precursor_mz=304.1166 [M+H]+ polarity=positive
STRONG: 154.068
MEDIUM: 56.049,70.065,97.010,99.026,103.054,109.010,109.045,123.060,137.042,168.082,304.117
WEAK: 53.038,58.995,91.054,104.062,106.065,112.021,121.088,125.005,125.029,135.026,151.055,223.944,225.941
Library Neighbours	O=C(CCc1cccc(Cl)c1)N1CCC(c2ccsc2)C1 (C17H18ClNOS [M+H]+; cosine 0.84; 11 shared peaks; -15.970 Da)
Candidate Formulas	C17H18FNOS (0.0 ppm), C9H20ClF2N5S (-0.9 ppm), C9H22NO8P (+3.4 ppm); 19 CHNOPSFCl formulas within 5 ppm
Formula	C17H18FNOS
Fragments	168.082 C9H11FNO+, 154.068 C8H12NS+, 123.060 C8H8F+
Diagnostic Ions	109.045 = fluorobenzyl
Smiles	O=C(CCc1ccccc1F)NCC1(c2ccsc2)CC1
Instrument	Orbitrap ID-X
Collision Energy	stepped or merged NCE 15/20/60
